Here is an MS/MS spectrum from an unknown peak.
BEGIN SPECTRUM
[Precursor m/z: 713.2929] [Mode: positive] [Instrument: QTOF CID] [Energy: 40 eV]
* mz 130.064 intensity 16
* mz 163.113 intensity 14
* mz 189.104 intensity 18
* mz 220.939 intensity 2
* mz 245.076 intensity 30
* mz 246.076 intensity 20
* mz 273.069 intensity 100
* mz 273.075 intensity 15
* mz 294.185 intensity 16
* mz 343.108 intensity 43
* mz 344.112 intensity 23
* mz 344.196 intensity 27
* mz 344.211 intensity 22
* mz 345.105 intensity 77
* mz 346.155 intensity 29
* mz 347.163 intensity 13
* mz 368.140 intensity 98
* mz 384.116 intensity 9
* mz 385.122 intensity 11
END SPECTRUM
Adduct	[2M+Na]+
Formula	C18H23N3O2S
Rdbe	9
Groups	amide, thioether, benzene ring, indole
Smiles	CC(C)N(C)C(=O)C1CSCN1C(=O)Cc1c[nH]c2ccccc12
